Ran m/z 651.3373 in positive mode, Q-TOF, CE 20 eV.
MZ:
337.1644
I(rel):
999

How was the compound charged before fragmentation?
[2M+Na]+
What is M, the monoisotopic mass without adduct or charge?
314.1743
Proposed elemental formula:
C17H22N4O2
Assign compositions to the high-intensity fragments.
337.1644 C17H22N4NaO2+
Number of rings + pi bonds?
9
